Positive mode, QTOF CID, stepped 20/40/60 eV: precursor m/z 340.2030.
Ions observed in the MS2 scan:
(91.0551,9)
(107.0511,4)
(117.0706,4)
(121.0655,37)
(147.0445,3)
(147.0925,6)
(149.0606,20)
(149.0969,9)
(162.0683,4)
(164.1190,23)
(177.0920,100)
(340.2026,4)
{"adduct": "[M+H]+", "formula": "C20H25N3O2", "smiles": "COc1ccc2c(c1)C(NC1CCN(c3ccccn3)C1)CCCO2"}
